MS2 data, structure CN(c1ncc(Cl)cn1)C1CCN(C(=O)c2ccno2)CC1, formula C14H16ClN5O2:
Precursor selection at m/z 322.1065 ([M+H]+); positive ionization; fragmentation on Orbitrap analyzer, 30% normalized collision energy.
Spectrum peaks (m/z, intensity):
68.0127 4
84.0804 12
96.0077 15
125.0342 13
144.0321 18
156.0322 3
179.0815 100
